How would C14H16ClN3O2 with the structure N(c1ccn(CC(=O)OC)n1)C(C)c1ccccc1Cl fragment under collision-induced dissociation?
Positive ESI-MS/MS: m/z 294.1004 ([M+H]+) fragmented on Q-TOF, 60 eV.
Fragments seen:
S [over 30%]: 77.039, 96.056, 103.055. M [5 to 30%]: 69.045, 79.030, 102.047, 122.072, 139.031. W [up to 5%]: 67.030, 68.050.
